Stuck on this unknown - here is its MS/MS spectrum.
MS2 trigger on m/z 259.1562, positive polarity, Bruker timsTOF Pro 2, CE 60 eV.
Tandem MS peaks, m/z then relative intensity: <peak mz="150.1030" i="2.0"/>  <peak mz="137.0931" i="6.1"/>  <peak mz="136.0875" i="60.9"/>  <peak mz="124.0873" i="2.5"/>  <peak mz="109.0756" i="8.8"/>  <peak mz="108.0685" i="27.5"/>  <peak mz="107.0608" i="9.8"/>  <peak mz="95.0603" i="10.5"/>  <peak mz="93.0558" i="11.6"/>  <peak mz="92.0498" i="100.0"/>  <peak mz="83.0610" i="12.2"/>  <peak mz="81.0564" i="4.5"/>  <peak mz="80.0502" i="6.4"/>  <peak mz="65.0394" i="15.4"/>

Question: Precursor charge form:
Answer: [M+H]+
Question: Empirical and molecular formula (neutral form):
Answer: C14H18N4O
Question: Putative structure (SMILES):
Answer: Cc1cc(N(CCO)Cc2cccnc2)nc(C)n1
